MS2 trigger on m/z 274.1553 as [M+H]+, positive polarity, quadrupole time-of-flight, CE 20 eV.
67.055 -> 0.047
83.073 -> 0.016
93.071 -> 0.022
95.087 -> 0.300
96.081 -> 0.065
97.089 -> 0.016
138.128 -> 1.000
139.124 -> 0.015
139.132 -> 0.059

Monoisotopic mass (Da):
273.1477
Which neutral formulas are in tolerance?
C15H19N3O2 (+1.1 ppm), C10H22F3N3S (-2.3 ppm), C12H20FN3O3 (-3.1 ppm), C10H19F4N3O (+5.9 ppm), C8H16FN9O (+6.7 ppm); 12 CHNOPSFCl formulas within 10 ppm
Best-fit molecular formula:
C15H19N3O2
Formula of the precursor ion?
C15H20N3O2+
Annotate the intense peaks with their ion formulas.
138.128 C9H16N+, 96.081 C6H10N+, 95.087 C7H11+, 67.055 C5H7+
SMILES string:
CN(Cc1nc(-c2ccoc2)no1)C(C1CC1)C1CC1
